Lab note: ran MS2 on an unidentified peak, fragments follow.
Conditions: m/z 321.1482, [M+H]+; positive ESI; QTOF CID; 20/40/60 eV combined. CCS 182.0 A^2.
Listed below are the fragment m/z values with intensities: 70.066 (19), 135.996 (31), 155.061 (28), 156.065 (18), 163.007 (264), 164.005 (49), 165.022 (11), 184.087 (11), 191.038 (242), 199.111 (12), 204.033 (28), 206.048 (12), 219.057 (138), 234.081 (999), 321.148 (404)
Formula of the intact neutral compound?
C16H21ClN4O
Annotated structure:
CN(C)C(=O)CCN1CCN(c2ccc(C#N)cc2Cl)CC1
Identify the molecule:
3-[4-(2-chloro-4-cyanophenyl)piperazin-1-yl]-N,N-dimethylpropanamide
